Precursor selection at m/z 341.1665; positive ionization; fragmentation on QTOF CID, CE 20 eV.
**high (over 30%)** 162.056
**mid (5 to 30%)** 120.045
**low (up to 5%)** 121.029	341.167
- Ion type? [M+H]+
- Candidate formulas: C21H25O2P (0.0 ppm), C20H21FN2O2 (+1.5 ppm), C17H25ClF4 (+3.3 ppm), C18H26FO3P (-3.3 ppm), C17H25FN2O2S (-8.4 ppm); 47 CHNOPSFCl formulas within 10 ppm
- Anyone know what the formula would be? C20H21FN2O2
- What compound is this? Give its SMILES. CC(=O)Nc1ccc(C(=O)N(CCc2cccc(F)c2)C2CC2)cc1
